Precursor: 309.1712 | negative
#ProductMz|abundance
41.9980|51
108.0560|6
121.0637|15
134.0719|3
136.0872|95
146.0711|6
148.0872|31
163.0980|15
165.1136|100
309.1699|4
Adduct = [M-H]-
Candidate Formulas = C13H22F4N4 (+1.3 ppm), C14H27FO6 (-2.2 ppm), C18H22N4O (-2.9 ppm), C10H24ClFN8 (-3.8 ppm), C11H27N4O4P (+4.8 ppm); 12 CHNOPSFCl formulas within 5 ppm
Formula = C18H22N4O
Diagnostic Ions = 41.9980 = cyanate
Smiles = Cc1nc(C2CCN(C(=O)C3(c4ccccc4)CC3)CC2)n[nH]1
Instrument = Orbitrap ID-X
Collision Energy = 60% (normalized)
